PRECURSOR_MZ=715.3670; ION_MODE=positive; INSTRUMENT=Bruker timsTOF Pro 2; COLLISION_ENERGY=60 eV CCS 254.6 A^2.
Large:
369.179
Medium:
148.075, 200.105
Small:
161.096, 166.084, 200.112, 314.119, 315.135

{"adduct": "[2M+Na]+", "neutral_mass": "346.1893", "formula": "C19H26N2O4", "rdbe": "8", "smiles": "C1C(C)CN(C(=O)NCc2ccccc2OCC2CC2)CC1C(=O)O", "name": "1-({[2-(cyclopropylmethoxy)phenyl]methyl}carbamoyl)-5-methylpiperidine-3-carboxylic acid"}
